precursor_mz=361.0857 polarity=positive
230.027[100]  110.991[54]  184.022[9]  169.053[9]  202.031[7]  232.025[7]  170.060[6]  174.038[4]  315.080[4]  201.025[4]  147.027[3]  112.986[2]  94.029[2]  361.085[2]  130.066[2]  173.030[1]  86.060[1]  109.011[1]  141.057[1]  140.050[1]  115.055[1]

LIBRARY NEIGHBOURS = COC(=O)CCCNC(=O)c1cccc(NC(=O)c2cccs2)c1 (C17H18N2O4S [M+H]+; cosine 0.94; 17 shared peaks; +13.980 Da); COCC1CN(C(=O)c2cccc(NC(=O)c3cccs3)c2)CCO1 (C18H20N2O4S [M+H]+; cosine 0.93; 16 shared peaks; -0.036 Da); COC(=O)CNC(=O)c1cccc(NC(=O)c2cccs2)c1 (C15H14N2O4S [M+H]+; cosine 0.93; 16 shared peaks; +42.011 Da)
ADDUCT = [M+H]+
CANDIDATE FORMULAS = C14H18Cl2F4N2 (+0.3 ppm), C17H16N2O5S (+1.2 ppm), C14H15ClF2N4O3 (-4.6 ppm), C9H12F4N6O5 (-5.9 ppm); 136 CHNOPSFCl formulas within 10 ppm
FORMULA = C17H16N2O5S
PRECURSOR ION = C17H17N2O5S+
FRAGMENTS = 230.027 C12H8NO2S+, 184.022 C11H6NS+, 110.991 C5H3OS+
SMILES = O=C(Nc1cccc(C(=O)N2CCOCC2C(=O)O)c1)c1cccs1
NAME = 4-[3-(thiophene-2-amido)benzoyl]morpholine-3-carboxylic acid
INSTRUMENT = Bruker timsTOF Pro 2
COLLISION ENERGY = stepped 20/40/60 eV
CCS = 185.1
